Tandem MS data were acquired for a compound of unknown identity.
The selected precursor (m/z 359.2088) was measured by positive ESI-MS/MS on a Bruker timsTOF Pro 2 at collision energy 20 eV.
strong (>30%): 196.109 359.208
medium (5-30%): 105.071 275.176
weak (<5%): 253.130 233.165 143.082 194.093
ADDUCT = [M+H]+
FORMULA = C19H26N4O3
SMILES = Cc1noc(C2CN(CC(=O)N(C)Cc3ccccc3C)CC(C)O2)n1
